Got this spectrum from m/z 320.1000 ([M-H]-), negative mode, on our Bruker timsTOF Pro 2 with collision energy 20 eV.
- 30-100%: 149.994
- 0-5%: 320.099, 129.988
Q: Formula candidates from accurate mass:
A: C11H17F2N5O2S (+0.5 ppm), C8H18F3N5O3S (-3.0 ppm), C8H16ClF4N7 (-5.9 ppm), C8H21FN3O7P (-8.8 ppm); 53 CHNOPSFCl formulas within 10 ppm
Q: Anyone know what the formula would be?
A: C11H17F2N5O2S
Q: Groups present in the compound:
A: amide; urea
Q: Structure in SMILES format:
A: CC(NC(=O)Nc1nnc(C(F)F)s1)C(=O)NC(C)(C)C
